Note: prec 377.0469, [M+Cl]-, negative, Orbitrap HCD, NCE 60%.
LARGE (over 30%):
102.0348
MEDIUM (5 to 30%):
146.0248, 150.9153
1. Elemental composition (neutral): C18H15ClN2O3
2. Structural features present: ester, amide, nitrile, benzene ring, aryl chloride
3. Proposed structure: c1cc(C#N)ccc1C(=O)OCC(=O)NCCc1ccc(Cl)cc1
